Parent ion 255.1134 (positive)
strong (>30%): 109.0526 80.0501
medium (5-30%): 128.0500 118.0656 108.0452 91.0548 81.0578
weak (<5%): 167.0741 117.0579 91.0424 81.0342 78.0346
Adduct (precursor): [M+H]+
MolecularFormula: C15H14N2O2
Label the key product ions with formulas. 118.0656 C8H8N+; 109.0526 C6H7NO+; 80.0501 C5H6N+
Total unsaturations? 10
Does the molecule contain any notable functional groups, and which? amide; benzene ring; pyridine
Predicted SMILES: Cn1ccc(C(=O)N2CCc3ccccc32)cc1=O
MS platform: Bruker timsTOF Pro 2
Energy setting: 60 eV
CCS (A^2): 159.7
